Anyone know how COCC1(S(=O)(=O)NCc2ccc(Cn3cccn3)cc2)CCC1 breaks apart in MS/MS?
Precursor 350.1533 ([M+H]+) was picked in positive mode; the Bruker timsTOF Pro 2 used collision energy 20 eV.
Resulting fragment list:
99.0813:32 118.0662:43 119.0741:344 158.0974:49 171.0923:661 186.1284:167 188.1190:50 218.1545:999 282.1167:289 286.1922:33 350.1548:294
Ion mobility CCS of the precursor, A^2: 176.9
